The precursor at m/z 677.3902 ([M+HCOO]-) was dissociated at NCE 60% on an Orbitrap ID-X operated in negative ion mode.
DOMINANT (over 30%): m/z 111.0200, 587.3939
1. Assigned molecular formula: C36H56O9
2. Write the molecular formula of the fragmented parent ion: C37H57O11-
3. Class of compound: Lipids and lipid-like molecules > Prenol lipids > Terpene glycosides
4. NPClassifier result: Terpenoids > Triterpenoids
5. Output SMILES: CC1CCC2(C(=O)O)CCC3(C(=O)O)C(=CCC4C5(C)CCC(OC6OC(C)C(O)C(O)C6O)C(C)(C)C5CCC43C)C2C1C
6. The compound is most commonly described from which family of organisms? Rubiaceae
